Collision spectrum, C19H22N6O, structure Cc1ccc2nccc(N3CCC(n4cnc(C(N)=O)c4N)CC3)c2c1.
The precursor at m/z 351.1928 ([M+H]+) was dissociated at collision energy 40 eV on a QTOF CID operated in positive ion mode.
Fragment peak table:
**intense (above 30% of base peak)** 171.0923, 225.1389
**moderate (5-30%)** 156.0673, 159.0921, 183.0922, 210.1157, 334.1647
**faint (below 5%)** 176.0824, 197.1083, 279.1600
CCS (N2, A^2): 183.3
